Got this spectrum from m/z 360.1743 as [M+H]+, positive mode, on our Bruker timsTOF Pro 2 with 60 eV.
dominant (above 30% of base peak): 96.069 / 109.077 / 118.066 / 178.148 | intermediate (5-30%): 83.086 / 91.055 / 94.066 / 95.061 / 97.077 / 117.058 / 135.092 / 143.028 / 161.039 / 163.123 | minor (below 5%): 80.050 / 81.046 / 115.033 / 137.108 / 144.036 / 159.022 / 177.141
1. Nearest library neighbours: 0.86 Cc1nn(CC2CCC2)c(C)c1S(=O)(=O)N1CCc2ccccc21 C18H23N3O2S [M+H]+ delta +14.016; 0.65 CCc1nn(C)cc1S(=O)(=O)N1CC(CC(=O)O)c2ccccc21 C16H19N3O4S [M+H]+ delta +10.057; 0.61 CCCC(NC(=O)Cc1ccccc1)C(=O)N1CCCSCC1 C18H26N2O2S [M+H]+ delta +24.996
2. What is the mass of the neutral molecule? 359.1667
3. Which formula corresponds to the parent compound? C19H25N3O2S
4. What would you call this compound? 1-{[1-(cyclopentylmethyl)-3,5-dimethyl-1H-pyrazol-4-yl]sulfonyl}-2,3-dihydro-1H-indole
5. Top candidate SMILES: Cc1nn(CC2CCCC2)c(C)c1S(=O)(=O)N1CCc2ccccc21
